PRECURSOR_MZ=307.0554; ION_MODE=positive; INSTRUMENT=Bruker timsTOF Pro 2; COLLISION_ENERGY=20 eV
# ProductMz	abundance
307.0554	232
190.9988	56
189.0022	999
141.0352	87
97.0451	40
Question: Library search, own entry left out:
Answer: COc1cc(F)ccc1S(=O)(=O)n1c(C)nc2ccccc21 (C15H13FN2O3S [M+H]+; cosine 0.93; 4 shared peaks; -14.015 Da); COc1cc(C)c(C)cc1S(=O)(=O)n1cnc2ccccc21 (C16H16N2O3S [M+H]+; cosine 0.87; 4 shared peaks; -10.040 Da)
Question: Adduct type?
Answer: [M+H]+
Question: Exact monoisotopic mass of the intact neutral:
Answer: 306.0474
Question: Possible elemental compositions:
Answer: C14H9ClF2N4 (-0.8 ppm), C14H11FN2O3S (+2.2 ppm), C7H16Cl2N4O5 (-5.4 ppm); 78 CHNOPSFCl formulas within 10 ppm
Question: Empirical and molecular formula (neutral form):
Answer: C14H11FN2O3S
Question: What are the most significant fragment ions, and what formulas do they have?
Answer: 189.0022 C7H6FO3S+, 97.0451 C6H6F+
Question: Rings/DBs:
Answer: 10
Question: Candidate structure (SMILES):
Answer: COc1cc(F)ccc1S(=O)(=O)n1cnc2ccccc21
